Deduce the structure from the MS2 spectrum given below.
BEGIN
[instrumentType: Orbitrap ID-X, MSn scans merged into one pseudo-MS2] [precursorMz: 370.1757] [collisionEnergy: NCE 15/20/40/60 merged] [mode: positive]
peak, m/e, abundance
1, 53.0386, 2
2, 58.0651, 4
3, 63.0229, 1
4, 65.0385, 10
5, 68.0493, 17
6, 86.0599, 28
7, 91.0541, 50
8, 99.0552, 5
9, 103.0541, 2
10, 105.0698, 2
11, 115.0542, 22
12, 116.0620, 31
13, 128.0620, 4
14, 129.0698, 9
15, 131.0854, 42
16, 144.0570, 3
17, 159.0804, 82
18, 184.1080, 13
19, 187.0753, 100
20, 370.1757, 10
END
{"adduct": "[M+H]+", "formula": "C20H23N3O4", "groups": "amide; alcohol; benzene ring; pyrrolidine; furan", "smiles": "c12cc(C)c(C)cc1occ2CC(=O)N1CC(O)CC1c1nnc(CC)o1"}
